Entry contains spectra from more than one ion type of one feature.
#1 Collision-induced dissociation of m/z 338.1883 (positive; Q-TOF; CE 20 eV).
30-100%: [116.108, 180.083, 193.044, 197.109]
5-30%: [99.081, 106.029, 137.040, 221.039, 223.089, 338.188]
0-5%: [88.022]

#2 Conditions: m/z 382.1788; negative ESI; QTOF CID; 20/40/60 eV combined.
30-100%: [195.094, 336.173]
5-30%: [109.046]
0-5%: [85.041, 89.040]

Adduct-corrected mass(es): 337.1810 from 338.1883 as [M+H]+; 337.1806 from 382.1788 as [M+HCOO]-.
FORMULA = C17H24FN3O3
FRAGMENTS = from the [M+H]+ precursor, 197.109 C10H14FN2O+, 180.083 C10H11FNO+, 137.040 C8H6FO+, 116.108 C6H14NO+, 106.029 C6H4NO+
SMILES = O1CCCC1C(C)NC(=O)NCCNC(=O)c1ccc(C)c(F)c1
